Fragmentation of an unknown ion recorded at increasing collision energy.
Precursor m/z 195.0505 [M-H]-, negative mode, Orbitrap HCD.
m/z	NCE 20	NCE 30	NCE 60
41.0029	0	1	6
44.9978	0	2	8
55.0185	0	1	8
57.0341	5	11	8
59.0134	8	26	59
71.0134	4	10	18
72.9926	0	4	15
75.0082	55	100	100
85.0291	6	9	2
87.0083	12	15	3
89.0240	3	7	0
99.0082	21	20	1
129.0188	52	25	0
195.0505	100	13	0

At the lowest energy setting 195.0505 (C6H11O7-) is the base peak; at the highest, 75.0082 (C2H3O3-) is.
{"fragments": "129.0188 C5H5O4-, 99.0082 C4H3O3-, 87.0083 C3H3O3-, 75.0082 C2H3O3-, 72.9926 C2HO3-, 71.0134 C3H3O2-, 59.0134 C2H3O2-, 57.0341 C3H5O-", "formula": "C6H12O7", "class": "Organooxygen compounds / Carbohydrates and carbohydrate conjugates", "np_class": "Carbohydrates > Saccharides > Monosaccharides", "name": "gluconic acid", "smiles": "O=C(O)C(O)C(O)C(O)C(O)CO"}
